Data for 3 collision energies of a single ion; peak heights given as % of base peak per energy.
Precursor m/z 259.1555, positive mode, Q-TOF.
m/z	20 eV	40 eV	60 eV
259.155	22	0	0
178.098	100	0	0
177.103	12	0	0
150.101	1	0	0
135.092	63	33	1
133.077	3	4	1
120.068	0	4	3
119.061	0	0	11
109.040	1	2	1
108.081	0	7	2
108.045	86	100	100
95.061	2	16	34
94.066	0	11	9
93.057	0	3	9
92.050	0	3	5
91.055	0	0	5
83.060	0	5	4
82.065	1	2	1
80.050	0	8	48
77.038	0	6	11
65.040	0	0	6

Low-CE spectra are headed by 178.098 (C9H12N3O+); high-CE spectra are headed by 108.045 (C6H6NO+).
Note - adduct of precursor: [M+H]+. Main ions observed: 178.098 C9H12N3O+; 177.103 C10H13N2O+; 135.092 C8H11N2+; 119.061 C7H7N2+; 108.045 C6H6NO+; 95.061 C5H7N2+; 94.066 C6H8N+; 80.050 C5H6N+. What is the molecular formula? C14H18N4O. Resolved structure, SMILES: Cn1cc(C2CCCN2C(=O)c2cccn2C)cn1. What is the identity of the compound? 1-methyl-4-[1-(1-methyl-1H-pyrrole-2-carbonyl)pyrrolidin-2-yl]-1H-pyrazole.
